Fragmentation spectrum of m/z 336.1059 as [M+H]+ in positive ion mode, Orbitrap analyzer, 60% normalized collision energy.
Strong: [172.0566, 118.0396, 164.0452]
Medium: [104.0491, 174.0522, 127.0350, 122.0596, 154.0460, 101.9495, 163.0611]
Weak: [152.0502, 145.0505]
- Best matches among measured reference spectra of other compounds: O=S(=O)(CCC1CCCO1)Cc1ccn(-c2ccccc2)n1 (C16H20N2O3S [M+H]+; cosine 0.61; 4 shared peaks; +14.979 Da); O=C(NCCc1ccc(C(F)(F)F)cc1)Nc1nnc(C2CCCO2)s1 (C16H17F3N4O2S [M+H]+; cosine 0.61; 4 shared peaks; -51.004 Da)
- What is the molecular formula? C15H12F3N5O
- Calculated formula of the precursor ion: C15H13F3N5O+
- What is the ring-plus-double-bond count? 11
- Substructures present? amide; pyridine; pyrazole; pyrimidine; trifluoromethyl
- Predicted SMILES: CC(NC(=O)c1ccnc2ccnn12)c1ccc(C(F)(F)F)nc1
